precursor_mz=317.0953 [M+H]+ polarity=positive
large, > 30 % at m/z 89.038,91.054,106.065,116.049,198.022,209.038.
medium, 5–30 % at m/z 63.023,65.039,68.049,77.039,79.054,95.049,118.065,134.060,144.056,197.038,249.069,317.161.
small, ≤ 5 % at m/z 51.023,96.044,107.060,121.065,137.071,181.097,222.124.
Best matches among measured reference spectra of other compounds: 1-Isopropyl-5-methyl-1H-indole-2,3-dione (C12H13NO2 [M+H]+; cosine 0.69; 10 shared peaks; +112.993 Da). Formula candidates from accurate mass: C16H16N2O3S (-0.4 ppm), C11H17ClN6OS (+2.3 ppm), C24H12O (-2.5 ppm), C16H14ClFN4 (-3.4 ppm); 34 CHNOPSFCl formulas within 5 ppm. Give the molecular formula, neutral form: C16H16N2O3S. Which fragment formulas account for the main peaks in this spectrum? 209.038 C9H9N2O2S+; 198.022 C8H8NO3S+; 116.049 C8H6N+; 91.054 C7H7+; 89.038 C7H5+. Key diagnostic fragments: 77.039 = phenyl. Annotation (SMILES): Cc1cccc(S(=O)(=O)N2CC3C4C=CC(O4)C3C2)c1C#N. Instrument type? Orbitrap ID-X, MSn scans merged into one pseudo-MS2. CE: stepped or merged NCE 20/30/40/60.
